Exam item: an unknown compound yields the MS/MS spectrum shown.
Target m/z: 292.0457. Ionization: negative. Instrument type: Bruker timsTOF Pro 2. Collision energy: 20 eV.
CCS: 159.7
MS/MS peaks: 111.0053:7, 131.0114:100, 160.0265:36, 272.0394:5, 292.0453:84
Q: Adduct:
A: [M-H]-
Q: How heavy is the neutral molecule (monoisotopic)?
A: 293.0524
Q: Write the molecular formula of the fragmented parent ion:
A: C12H5F3N5O-
Q: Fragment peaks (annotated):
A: 160.0265 C6H2N5O-, 131.0114 C6H2F3-, 111.0053 C6HF2-
Q: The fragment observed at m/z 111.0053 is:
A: C6HF2-
Q: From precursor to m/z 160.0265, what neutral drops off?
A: C6H3F3
Q: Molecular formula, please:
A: C12H6F3N5O
Q: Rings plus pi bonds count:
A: 11
Q: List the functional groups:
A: amide; benzene ring; pyrimidine; aryl fluoride
Q: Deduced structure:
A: O=C(Nc1ccnc2ncnn12)c1c(F)cc(F)cc1F
